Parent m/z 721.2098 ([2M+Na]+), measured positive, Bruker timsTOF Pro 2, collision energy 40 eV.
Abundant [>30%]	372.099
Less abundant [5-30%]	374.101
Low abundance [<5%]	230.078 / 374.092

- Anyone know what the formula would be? C16H19N3O4S
- Which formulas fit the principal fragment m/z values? 372.099 C16H19N3NaO4S+
- Annotated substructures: amide; sulfonamide; benzene ring; pyridine
- Best-matching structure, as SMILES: CCOc1cccc(C(=O)NCCS(=O)(=O)Nc2ccccn2)c1
